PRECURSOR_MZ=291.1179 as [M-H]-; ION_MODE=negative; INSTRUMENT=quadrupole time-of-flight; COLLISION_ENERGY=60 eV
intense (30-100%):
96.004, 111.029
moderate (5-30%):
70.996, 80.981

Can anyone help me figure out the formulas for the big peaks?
111.029 C6H7S-; 96.004 C5H4S-
Which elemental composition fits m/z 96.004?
C5H4S-
Elemental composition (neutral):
C15H20N2O2S
Structure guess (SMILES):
CCC(NC(=O)c1cc(C)c(C)s1)c1c(C)noc1C
